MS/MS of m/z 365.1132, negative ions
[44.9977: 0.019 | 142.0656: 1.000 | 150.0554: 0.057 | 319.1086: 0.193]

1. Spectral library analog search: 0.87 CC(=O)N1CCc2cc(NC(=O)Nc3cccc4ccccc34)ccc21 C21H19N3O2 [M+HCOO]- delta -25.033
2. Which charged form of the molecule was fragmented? [M+HCOO]-
3. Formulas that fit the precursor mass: C9H22FN2O7P (+0.4 ppm), C9H22F2N4O2S2 (-0.7 ppm), C19H16N2O3 (-3.4 ppm), C10H18FN6O3P (-3.8 ppm), C10H23F2N2O3PS (+4.7 ppm); 30 CHNOPSFCl formulas within 5 ppm
4. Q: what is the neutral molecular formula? C19H16N2O3
5. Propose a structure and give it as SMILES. O=C(Nc1ccc2c(c1)OCCO2)Nc1cccc2ccccc12
6. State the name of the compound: N-(2,3-dihydro-1,4-benzodioxin-6-yl)-N'-(1-naphthyl)urea
7. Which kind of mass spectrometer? Orbitrap ID-X
8. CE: 20% (normalized)
